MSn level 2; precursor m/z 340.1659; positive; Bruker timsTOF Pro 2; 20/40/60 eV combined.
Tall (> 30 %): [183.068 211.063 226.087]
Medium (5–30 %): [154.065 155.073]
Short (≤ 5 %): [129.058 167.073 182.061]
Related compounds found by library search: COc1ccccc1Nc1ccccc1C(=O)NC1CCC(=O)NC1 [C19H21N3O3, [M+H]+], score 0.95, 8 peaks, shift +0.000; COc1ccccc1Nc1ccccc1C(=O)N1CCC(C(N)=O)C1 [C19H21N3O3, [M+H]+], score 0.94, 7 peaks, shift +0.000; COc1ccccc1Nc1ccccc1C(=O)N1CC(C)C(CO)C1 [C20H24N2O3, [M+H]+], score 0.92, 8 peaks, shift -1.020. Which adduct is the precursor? [M+H]+. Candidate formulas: C19H21N3O3 (+1.0 ppm), C14H22ClN7O (+3.5 ppm), C13H23F2N3O5 (-5.8 ppm), C16H25N3O3S (-9.0 ppm); 45 CHNOPSFCl formulas within 10 ppm. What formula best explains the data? C19H21N3O3. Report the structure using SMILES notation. COc1ccccc1Nc1ccccc1C(=O)NC1CCN(C)C1=O.
